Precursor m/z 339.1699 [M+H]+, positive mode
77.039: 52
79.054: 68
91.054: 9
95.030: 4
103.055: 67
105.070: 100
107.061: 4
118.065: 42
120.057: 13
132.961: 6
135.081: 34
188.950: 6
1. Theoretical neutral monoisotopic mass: 338.1630
2. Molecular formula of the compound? C20H22N2O3
3. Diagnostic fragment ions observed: 91.054 = benzyl/tropylium, 77.039 = phenyl
4. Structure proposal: COc1ccccc1C(C)NC(=O)C1Cc2ccccc2N1C(C)=O
5. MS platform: Bruker timsTOF Pro 2
6. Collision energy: 60 eV
7. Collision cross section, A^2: 177.5
